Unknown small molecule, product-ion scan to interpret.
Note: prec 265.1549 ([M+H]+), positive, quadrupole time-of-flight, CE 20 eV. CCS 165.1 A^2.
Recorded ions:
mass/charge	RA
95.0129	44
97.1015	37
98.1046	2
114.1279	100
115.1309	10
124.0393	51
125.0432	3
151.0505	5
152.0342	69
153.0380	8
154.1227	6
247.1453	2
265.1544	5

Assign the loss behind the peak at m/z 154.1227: C5H5NO2
Write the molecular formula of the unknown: C14H20N2O3
RDBE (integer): 6
Q: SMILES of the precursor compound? N(CC(=O)NC1CCCCC1C)C(=O)c1ccoc1
